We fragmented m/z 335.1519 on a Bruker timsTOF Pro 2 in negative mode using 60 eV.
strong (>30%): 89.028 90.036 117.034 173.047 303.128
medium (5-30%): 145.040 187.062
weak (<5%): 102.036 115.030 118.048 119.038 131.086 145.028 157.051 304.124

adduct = [M-H]-
neutral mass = 336.1586
fragments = 303.128 C18H15N4O-, 173.047 C8H5N4O-, 117.034 C8H5O-
formula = C19H20N4O2
smiles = O=C(c1ccc2[nH]nnc2c1)N1CCCC(CO)(c2ccccc2)C1
